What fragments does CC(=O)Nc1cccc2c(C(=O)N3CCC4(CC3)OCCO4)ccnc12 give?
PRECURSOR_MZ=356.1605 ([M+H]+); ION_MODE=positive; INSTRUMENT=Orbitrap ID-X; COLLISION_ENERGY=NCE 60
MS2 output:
(338.150,4)
(314.150,73)
(212.082,6)
(200.118,6)
(200.082,5)
(197.071,16)
(183.092,7)
(171.055,19)
(169.076,100)
(159.092,8)
(156.044,7)
(145.076,95)
(143.060,16)
(99.044,20)
(87.044,8)
(83.049,46)
(71.049,14)
(56.049,8)
(55.018,3)
(43.018,3)
